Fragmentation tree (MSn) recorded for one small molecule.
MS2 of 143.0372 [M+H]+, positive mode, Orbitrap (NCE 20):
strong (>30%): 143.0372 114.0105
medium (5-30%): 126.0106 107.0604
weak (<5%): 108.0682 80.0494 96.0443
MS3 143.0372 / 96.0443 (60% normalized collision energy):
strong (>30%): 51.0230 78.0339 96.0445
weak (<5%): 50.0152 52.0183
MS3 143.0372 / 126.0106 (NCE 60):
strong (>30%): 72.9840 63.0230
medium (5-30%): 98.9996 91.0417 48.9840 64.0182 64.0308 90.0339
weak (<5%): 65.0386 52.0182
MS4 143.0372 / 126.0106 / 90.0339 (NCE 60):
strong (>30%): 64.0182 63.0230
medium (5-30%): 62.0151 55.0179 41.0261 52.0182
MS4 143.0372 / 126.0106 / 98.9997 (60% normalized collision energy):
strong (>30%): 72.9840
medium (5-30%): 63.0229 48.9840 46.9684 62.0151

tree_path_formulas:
C6H8ClN2+, minus H3N gives C6H5ClN+, minus ClH gives C6H4N+
C6H8ClN2+, minus H3N gives C6H5ClN+, minus CHN gives C5H4Cl+
formula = C6H7ClN2
smiles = NCc1ccnc(Cl)c1
